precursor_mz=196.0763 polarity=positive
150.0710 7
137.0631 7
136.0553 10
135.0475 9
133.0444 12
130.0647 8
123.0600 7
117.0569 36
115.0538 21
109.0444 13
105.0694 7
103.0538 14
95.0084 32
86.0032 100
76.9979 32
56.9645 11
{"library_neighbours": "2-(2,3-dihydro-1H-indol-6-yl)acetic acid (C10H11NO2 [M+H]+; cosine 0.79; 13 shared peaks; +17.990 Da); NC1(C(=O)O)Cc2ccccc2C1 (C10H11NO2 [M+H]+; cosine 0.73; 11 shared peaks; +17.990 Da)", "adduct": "[M+H]+", "formula": "C10H10FNO2", "precursor_ion": "C10H11FNO2+", "smiles": "O=C(O)c1c(F)ccc2c1CNCC2", "instrument": "Orbitrap ID-X", "collision_energy": "NCE 60"}
